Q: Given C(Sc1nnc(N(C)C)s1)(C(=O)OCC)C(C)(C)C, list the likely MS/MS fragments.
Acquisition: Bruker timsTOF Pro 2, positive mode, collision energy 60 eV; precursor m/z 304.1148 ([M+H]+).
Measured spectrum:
69.0454 10
70.0529 6
71.0615 27
71.9909 4
72.9987 8
76.0219 8
87.0144 3
88.0221 100
91.9628 4
103.0330 11
104.0409 20
128.0287 21 C4H6N3S+
130.0436 2 C4H8N3S+
162.0168 59 C4H8N3S2+
202.0116 3 C6H8N3OS2+
CCS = 167.1
